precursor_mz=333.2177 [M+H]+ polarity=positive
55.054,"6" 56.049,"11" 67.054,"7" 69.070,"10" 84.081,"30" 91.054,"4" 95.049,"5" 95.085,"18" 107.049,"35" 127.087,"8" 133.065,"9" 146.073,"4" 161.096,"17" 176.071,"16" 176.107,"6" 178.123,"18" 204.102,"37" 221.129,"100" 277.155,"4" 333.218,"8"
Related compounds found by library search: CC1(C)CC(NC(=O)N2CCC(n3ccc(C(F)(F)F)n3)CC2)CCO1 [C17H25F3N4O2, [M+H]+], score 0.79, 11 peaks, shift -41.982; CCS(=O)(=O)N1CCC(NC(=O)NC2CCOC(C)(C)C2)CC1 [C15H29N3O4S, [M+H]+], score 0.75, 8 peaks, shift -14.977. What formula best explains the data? C19H28N2O3. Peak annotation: 221.129 C12H17N2O2+; 204.102 C12H14NO2+; 178.123 C11H16NO+; 176.071 C10H10NO2+; 161.096 C11H13O+; 107.049 C7H7O+; 95.085 C7H11+; 84.081 C5H10N+. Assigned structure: CC1(C)CC(NC(=O)N2CCC(c3ccc(O)cc3)CC2)CCO1. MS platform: Orbitrap ID-X, MSn scans merged into one pseudo-MS2. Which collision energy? merged NCE 20/30/40/60.
